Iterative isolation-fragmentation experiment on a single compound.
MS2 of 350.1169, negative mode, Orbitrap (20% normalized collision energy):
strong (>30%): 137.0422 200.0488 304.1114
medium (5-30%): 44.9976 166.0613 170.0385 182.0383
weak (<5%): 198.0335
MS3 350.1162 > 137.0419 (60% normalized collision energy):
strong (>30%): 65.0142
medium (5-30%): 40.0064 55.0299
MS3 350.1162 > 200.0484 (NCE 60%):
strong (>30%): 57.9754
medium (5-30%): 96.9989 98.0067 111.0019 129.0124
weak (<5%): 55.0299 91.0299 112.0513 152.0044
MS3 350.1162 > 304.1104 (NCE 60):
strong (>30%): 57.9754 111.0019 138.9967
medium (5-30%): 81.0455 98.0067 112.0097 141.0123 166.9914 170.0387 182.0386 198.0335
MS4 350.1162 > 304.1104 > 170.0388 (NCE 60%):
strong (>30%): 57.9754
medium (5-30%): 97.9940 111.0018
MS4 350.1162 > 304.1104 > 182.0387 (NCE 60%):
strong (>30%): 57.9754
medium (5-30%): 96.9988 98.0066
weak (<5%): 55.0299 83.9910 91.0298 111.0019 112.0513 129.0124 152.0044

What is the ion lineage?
C16H20N3O4S- -(CH2O2)-> C15H18N3O2S- -(C9H10O)-> C6H8N3OS-
C16H20N3O4S- -(CH2O2)-> C15H18N3O2S- -(C8H10O)-> C7H8N3OS-
- Selected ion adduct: [M+HCOO]-
- Elemental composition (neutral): C15H19N3O2S
- Connectivity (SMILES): CNC(=O)Cn1c(CO)cnc1SCc1ccccc1C
